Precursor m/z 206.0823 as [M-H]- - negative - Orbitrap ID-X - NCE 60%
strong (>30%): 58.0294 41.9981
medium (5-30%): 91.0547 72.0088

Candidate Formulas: C11H13NO3 (+0.2 ppm), C9H15F2NS (+1.2 ppm), C6H14ClN5O (+4.3 ppm)
Formula: C11H13NO3
Fragments: 91.0547 C7H7-; 72.0088 C2H2NO2-; 58.0294 C2H4NO-; 41.9981 CNO-
Diagnostic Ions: 41.9981 = cyanate
Class: Organic acids and derivatives > Carboxylic acids and derivatives > Amino acids, peptides, and analogues
Np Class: Amino acids and Peptides > Small peptides > Dipeptides
Smiles: c1ccccc1CC(NC(C)=O)C(=O)O
Name: N-Acetyl-L-phenylalanine
Reported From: Caenorhabditis elegans
